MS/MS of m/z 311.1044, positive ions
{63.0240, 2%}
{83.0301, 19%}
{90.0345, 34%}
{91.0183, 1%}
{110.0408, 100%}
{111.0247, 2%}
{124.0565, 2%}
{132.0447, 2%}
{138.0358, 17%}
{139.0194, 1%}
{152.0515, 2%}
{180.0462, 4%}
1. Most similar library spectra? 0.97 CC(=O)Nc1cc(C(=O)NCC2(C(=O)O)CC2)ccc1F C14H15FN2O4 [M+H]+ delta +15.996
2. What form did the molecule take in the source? [M+H]+
3. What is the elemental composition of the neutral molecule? C14H15FN2O5
4. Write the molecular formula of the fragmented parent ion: C14H16FN2O5+
5. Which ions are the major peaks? 180.0462 C9H7FNO2+, 138.0358 C7H5FNO+, 110.0408 C6H5FN+
6. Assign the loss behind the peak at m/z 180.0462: C5H9NO3
7. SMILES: CC(=O)Nc1cc(C(=O)N2CCOCC2C(=O)O)ccc1F
8. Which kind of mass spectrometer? Bruker timsTOF Pro 2
9. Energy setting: 60 eV
10. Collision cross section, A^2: 168.0
